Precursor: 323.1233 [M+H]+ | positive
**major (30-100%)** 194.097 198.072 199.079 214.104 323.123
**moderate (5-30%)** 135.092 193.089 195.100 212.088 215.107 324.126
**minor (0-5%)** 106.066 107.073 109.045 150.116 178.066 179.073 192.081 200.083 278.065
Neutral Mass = 322.1151
Formula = C16H19FN2O2S
Neutral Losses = C2H7N (dimethylamine or ethylamine) to 278.065
Smiles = Cc1ccc(S(=O)(=O)Nc2ccccc2CN(C)C)c(F)c1
Instrument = Bruker timsTOF Pro 2
Collision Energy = stepped 20/40/60 eV
